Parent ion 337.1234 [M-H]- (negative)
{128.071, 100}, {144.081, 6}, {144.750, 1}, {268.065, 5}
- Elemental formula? C16H22N2O4S
- Key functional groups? amide, sulfonamide, benzene ring
- Assigned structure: CNS(=O)(=O)c1cccc2c1CCN(C(=O)C1OCCC1C)C2
- Which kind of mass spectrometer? Bruker timsTOF Pro 2
- Energy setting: 40 eV
- CCS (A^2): 196.4
